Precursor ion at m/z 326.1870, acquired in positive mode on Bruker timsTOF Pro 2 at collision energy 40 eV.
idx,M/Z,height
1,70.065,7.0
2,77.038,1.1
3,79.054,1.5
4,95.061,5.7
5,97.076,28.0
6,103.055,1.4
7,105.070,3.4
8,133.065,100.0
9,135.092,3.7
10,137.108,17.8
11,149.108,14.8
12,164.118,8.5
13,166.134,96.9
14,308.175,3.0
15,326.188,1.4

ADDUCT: [M+H]+
CANDIDATE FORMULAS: C10H25FN7O2P (+1.8 ppm), C19H23N3O2 (+2.1 ppm), C17H28NO3P (-2.9 ppm), C16H27ClF3N (+4.0 ppm), C15H29ClFNO3 (-7.0 ppm); 27 CHNOPSFCl formulas within 10 ppm
FORMULA: C19H23N3O2
PRECURSOR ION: C19H24N3O2+
SMILES: Cc1cc(C2CCCN(C(=O)Cc3ccc4c(c3)CCO4)C2)n[nH]1
